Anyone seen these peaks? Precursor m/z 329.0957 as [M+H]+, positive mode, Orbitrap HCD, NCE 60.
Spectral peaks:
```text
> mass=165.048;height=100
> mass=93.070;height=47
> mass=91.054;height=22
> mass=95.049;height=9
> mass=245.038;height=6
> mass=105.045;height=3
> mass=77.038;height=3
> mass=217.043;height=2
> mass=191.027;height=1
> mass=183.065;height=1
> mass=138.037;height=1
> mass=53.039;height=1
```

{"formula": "C17H16N2O3S", "smiles": "Cc1ccc2nc(NC(=O)C3C4CC5OC(=O)C3C5C4)sc2c1", "name": "N-(6-methyl-1,3-benzothiazol-2-yl)-2-oxohexahydro-2H-3,5-methanocyclopenta[b]furan-7-carboxamide"}
